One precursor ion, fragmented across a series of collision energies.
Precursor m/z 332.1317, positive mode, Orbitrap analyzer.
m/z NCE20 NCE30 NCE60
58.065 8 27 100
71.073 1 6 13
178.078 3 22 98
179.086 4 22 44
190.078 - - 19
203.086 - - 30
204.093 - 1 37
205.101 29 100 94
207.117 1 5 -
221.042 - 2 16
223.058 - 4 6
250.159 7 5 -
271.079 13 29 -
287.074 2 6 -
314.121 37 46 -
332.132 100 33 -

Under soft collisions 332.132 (C18H22NO3S+) leads; under hard collisions 58.065 (C3H8N+) leads.
1. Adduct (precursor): [M+H]+
2. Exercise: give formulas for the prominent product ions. 314.121 C18H20NO2S+; 271.079 C16H15O2S+; 221.042 C15H9S+; 205.101 C16H13+; 204.093 C16H12+; 203.086 C16H11+; 190.078 C15H10+; 179.086 C14H11+
3. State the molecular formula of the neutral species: C18H21NO3S
4. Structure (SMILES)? c1cccc2c1S(=O)(=O)C(CCN(C)C)c1ccccc1C2O
